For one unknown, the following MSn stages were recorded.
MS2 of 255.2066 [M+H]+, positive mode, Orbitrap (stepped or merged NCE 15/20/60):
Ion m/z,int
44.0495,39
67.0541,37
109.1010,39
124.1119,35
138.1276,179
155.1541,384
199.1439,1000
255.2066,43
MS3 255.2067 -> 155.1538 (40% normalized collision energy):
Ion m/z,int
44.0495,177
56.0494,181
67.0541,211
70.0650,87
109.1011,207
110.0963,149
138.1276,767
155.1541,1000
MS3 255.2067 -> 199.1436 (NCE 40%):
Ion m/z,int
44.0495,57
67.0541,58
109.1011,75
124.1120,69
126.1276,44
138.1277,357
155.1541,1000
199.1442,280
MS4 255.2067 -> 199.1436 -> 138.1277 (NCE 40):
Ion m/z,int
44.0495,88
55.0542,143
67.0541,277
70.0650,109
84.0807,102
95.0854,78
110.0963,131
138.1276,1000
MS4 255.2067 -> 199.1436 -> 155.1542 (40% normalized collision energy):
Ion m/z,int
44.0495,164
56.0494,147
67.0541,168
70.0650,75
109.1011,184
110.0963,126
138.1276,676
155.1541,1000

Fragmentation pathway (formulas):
C14H27N2O2+ -(C5H8O2)-> C9H19N2+
C14H27N2O2+ -(C4H8)-> C10H19N2O2+ -(CH3NO2)-> C9H16N+
C14H27N2O2+ -(C4H8)-> C10H19N2O2+ -(CO2)-> C9H19N2+
What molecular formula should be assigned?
C14H26N2O2
SMILES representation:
CC(C)(C)OC(=O)N1CCC2(CCCNC2)CC1
